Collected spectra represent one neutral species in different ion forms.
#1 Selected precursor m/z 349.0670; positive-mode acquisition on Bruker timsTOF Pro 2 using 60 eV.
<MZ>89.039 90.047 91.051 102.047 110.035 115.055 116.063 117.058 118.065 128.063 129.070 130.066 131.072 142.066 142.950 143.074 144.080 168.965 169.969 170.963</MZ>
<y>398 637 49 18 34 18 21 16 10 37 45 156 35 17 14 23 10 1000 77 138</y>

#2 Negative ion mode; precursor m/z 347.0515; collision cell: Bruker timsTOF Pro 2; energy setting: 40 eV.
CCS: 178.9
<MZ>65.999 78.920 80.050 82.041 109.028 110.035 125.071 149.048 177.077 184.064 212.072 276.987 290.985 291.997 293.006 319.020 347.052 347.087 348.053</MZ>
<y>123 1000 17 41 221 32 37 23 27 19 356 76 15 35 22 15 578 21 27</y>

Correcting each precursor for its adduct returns 348.0597 from 349.0670 as [M+H]+; 348.0588 from 347.0515 as [M-H]-.
1. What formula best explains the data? C15H17BrN4O
2. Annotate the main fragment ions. from the [M-H]- precursor, 276.987 C11H8BrN3O-, 212.072 C11H8N4O-, 109.028 C4H3N3O-, 82.041 C3H4N3-, 78.920 Br-
3. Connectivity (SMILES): Cc1n[nH]nc1C(=O)N(Cc1cccc(Br)c1)CC1CC1
